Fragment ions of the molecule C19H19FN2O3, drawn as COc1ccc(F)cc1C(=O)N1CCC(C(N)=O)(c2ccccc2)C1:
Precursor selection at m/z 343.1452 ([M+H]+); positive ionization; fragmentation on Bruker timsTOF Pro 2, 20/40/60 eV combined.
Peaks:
30-100% at m/z 153.0352.
5-30% at m/z 95.0296 110.0165 138.0114 298.1241 343.1456.
0-5% at m/z 77.0392 97.0453.
Collision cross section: 177.8
